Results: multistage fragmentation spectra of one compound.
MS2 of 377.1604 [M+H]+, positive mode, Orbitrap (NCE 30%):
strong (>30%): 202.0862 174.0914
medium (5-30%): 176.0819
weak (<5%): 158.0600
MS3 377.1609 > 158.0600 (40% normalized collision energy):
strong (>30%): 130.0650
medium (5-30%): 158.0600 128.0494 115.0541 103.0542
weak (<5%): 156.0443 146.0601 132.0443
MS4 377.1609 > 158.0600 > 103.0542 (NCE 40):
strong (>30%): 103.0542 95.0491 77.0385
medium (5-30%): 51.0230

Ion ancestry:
C21H21N4O3+ -(C11H13N3O2)-> C10H8NO+ -(C2HNO)-> C8H7+
{"formula": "C21H20N4O3", "smiles": "O=C(CCC1Cc2ccccc2NC1=O)Nc1c(-c2ccccc2)[nH][nH]c1=O", "name": "3-(2-oxo-1,2,3,4-tetrahydroquinolin-3-yl)-N-(3-oxo-5-phenyl-2,3-dihydro-1H-pyrazol-4-yl)propanamide"}
